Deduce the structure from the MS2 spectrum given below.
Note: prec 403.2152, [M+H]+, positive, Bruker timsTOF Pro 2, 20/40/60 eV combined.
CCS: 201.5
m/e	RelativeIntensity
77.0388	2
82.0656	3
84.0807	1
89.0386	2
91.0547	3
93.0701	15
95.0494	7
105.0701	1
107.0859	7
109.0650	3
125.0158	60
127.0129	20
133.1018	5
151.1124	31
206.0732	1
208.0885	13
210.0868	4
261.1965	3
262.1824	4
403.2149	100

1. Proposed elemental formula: C23H31ClN2O2
2. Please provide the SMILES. O=C(NC1CCN(Cc2ccc(Cl)cc2)CC1)C12CC3CC(CC(O)(C3)C1)C2
